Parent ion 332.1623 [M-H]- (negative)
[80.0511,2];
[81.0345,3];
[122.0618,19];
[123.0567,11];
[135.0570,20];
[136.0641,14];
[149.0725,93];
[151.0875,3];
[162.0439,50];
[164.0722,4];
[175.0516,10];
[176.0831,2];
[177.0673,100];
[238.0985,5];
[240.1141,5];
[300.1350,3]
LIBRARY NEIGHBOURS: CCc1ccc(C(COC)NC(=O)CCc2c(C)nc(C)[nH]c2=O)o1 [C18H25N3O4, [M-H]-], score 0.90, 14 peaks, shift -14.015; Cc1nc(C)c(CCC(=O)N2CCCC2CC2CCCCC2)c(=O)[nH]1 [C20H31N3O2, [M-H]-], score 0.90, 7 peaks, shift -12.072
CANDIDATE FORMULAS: C14H24FN3O5 (-1.3 ppm), C17H23N3O4 (+2.2 ppm), C12H23F4N3O3 (+6.1 ppm), C8H22F3N9S (+7.4 ppm); 32 CHNOPSFCl formulas within 10 ppm
FORMULA: C17H23N3O4
FRAGMENTS: 177.0673 C9H9N2O2-, 162.0439 C8H6N2O2-, 149.0725 C8H9N2O-, 135.0570 C7H7N2O-, 122.0618 C7H8NO-
SMILES: n1c(C)[nH]c(=O)c(CCC(=O)NC(COC)c2ccc(C)o2)c1C
NAME: 3-(2,4-dimethyl-6-oxo-1,6-dihydropyrimidin-5-yl)-N-[2-methoxy-1-(5-methylfuran-2-yl)ethyl]propanamide
INSTRUMENT: Bruker timsTOF Pro 2
COLLISION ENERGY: 40 eV
CCS: 183.2
